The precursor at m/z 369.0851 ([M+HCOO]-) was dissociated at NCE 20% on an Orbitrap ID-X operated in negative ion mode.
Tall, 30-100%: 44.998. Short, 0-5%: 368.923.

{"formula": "C11H15F3N4O2S", "smiles": "CN(C1CCN(c2cc(C(F)(F)F)ncn2)C1)S(C)(=O)=O"}
